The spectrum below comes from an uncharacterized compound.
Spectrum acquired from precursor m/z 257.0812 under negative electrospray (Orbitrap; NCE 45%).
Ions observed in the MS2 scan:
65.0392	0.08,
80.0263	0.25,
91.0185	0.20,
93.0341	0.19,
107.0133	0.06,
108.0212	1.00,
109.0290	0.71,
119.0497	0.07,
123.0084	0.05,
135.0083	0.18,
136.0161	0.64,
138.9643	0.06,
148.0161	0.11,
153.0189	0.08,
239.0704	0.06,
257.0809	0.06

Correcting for [M-H]-, the parent compound comes out at 257.0812 + 1.0073 = 258.0885 Da.
Candidates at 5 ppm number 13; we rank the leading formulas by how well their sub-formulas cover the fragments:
C15H14O4 -2.8 ppm, 98%
C10H15ClN4O2 +0.5 ppm, 96%
C9H15N4O3P +1.2 ppm, 96%
Rather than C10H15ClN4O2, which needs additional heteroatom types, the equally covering C15H14O4 is selected (-2.8 ppm, RDBE 9).
Reading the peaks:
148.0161 C8H4O3-, loss of C7H9O
136.0161 C7H4O3-, loss of C8H9O
135.0083 C7H3O3-, loss of C8H10O
109.0290 C6H5O2-, loss of C9H8O2
108.0212 C6H4O2-, loss of C9H9O2
93.0341 C6H5O-, loss of C9H8O3
91.0185 C6H3O-, loss of C9H10O3
80.0263 C5H4O-, loss of C10H9O3
65.0392 C5H5-, loss of C10H8O4
Product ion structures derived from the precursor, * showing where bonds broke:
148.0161 *C(*)C(=O)c1ccc(O)cc1O
136.0161 *C(=O)c1ccc(O)cc1O
135.0083 *C(=O)c1ccc(O)cc1O
109.0290 *c1ccc(O)cc1O
Matched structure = O-Desmethylangolensin, C15H14O4, CC(C(=O)c1ccc(O)cc1O)c1ccc(O)cc1
